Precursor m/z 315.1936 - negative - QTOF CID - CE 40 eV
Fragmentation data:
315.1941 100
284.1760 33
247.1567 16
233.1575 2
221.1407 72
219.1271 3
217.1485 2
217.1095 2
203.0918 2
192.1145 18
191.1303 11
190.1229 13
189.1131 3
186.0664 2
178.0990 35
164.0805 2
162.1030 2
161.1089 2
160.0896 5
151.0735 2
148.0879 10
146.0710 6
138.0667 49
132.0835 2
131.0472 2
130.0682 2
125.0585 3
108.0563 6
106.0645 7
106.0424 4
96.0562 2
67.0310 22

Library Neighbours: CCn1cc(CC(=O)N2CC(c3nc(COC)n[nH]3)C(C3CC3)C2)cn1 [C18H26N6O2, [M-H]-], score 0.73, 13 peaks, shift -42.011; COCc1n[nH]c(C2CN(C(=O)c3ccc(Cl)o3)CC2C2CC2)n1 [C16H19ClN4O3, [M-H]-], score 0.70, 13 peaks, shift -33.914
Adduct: [M-H]-
Candidate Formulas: C16H32N2S2 (+0.6 ppm), C16H24N6O (-0.9 ppm), C8H26ClFN10 (-1.8 ppm), C18H33ClS (+5.5 ppm), C16H29FN2OS (+7.6 ppm); 16 CHNOPSFCl formulas within 10 ppm
Formula: C16H24N6O
Smiles: COCc1n[nH]c(C2CN(CCn3ccnc3)CC2C2CC2)n1
